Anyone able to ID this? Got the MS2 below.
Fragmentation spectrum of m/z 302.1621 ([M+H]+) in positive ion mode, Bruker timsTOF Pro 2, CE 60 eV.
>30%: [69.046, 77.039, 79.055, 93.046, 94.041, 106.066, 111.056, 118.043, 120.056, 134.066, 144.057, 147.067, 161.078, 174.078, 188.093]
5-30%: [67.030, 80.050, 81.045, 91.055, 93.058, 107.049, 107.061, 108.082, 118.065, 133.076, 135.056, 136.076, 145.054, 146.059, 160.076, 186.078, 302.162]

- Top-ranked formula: C15H19N5O2
- Structure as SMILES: c1cn(-c2cc(N3CCOC4(CCOCC4)C3)ncn2)cn1
- State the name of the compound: 4-[6-(1H-imidazol-1-yl)pyrimidin-4-yl]-1,9-dioxa-4-azaspiro[5.5]undecane
